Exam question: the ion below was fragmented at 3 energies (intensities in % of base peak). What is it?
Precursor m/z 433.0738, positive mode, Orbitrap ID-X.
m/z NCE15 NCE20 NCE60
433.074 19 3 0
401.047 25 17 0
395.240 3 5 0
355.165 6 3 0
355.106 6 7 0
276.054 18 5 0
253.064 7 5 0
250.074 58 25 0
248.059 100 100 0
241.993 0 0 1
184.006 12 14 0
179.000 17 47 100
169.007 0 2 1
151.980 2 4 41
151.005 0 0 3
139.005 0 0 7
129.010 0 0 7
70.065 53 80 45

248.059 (C12H11ClN3O+) dominates at low energy and 179.000 (C8H4ClN2O+) at high energy.
What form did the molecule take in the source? [M+H]+. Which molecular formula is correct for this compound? C19H17ClN4O4S. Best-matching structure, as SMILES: COC(=O)c1sccc1NC(=O)N1CCCC1c1nc(-c2cccc(Cl)c2)no1. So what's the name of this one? METHYL 3-({2-[3-(3-CHLOROPHENYL)-1,2,4-OXADIAZOL-5-YL]PYRROLIDINE-1-CARBONYL}AMINO)THIOPHENE-2-CARBOXYLATE.
